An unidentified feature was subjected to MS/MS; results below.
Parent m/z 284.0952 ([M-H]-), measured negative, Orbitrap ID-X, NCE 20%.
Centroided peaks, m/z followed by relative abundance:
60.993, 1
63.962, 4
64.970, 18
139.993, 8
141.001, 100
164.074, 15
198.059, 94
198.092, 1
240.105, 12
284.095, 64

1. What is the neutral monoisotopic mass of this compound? 285.1035
2. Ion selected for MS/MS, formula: C13H18NO4S-
3. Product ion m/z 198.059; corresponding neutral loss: C4H6O2
4. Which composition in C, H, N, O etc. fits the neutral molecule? C13H19NO4S
5. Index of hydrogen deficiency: 5
6. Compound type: Benzene and substituted derivatives / Benzenesulfonamides
7. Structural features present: carboxylic acid, sulfonamide, benzene ring
8. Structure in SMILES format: CCCN(CCC)S(=O)(=O)c1ccc(C(=O)O)cc1
9. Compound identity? probenecid
